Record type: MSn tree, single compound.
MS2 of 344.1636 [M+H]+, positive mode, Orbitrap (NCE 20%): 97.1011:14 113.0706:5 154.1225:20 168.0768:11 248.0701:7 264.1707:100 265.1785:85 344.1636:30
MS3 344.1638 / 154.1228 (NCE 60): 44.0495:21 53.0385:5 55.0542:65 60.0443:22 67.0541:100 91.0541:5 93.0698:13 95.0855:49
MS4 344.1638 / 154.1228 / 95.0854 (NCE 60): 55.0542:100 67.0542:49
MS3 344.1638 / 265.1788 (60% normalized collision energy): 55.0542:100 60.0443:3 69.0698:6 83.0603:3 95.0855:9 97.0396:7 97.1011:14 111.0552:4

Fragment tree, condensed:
C15H26N3O4S+, minus C6H10N2O3S gives C9H16NO+, minus C2H5NO gives C7H11+
C15H26N3O4S+, minus CH3O2S gives C14H23N3O2+
1. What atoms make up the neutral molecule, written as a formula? C15H25N3O4S
2. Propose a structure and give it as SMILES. CN(CC1CCCCC1)C(=O)c1nnc(C(C)(C)S(C)(=O)=O)o1
3. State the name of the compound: N-(cyclohexylmethyl)-5-(2-methanesulfonylpropan-2-yl)-N-methyl-1,3,4-oxadiazole-2-carboxamide
